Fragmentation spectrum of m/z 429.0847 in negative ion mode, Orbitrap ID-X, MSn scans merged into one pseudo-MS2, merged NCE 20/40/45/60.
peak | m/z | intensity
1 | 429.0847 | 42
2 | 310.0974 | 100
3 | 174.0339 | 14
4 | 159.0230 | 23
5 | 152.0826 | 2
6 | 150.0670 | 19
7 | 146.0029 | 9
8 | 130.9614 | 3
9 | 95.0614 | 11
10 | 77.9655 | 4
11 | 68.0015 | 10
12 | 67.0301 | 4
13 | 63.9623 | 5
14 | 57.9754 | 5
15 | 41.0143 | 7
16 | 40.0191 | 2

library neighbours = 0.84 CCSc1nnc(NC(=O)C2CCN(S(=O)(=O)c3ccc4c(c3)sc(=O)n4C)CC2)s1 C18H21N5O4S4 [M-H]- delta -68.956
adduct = [M-H]-
formula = C15H22N6O3S3
groups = amide, sulfonamide, thioether, piperidine, imidazole
smiles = CCSc1nnc(NC(=O)C2CCN(S(=O)(=O)c3cn(CC)cn3)CC2)s1
name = 1-[(1-ETHYL-1H-IMIDAZOL-4-YL)SULFONYL]-N-[5-(ETHYLSULFANYL)-1,3,4-THIADIAZOL-2-YL]PIPERIDINE-4-CARBOXAMIDE
